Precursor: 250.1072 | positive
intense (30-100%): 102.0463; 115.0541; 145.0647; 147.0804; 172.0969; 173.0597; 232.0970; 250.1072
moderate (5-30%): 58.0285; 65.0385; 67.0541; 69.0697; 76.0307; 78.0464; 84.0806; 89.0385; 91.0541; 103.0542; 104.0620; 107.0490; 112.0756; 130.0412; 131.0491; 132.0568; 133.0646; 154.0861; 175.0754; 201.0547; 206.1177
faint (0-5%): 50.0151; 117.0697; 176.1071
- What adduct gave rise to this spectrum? [M+H]+
- Give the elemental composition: C13H15NO4
- Substructure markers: 91.0541 = benzyl/tropylium
- Top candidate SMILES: COc1cccc(C2C(C(=O)O)CC(=O)N2C)c1
- Name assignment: 2-(3-methoxyphenyl)-1-methyl-5-oxopyrrolidine-3-carboxylic acid
- Instrument: Orbitrap ID-X, MSn scans merged into one pseudo-MS2
- Which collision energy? stepped or merged NCE 20/30/40/60
